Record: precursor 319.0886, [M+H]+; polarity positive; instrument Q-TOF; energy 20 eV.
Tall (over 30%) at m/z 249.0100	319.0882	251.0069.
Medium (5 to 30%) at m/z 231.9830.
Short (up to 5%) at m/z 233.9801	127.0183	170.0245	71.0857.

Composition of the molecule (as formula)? C13H19ClN2O3S. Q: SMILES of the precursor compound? CC(C)C(C)NC(=O)c1ccc(Cl)c(NS(C)(=O)=O)c1.
